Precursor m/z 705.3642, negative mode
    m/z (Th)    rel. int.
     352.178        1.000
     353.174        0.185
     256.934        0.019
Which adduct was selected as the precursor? [2M-H]-
neutral_monoisotopic_mass: 353.1852
What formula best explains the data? C19H23N5O2
Elemental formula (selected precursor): C38H45N10O4-
Assign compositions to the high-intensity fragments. 352.178 C19H22N5O2-
MS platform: Bruker timsTOF Pro 2
Energy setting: 40 eV
CCS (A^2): 261.9
